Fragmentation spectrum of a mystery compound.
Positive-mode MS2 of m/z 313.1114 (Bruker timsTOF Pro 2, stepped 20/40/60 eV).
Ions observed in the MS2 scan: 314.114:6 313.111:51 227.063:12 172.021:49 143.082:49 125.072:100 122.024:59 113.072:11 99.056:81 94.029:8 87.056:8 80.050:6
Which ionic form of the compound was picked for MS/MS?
[M+H]+
Which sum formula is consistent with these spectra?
C13H14F2N4O3
Structure, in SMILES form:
O=C(c1ccc(OC(F)F)nc1)N1CC(N2CCNC2=O)C1
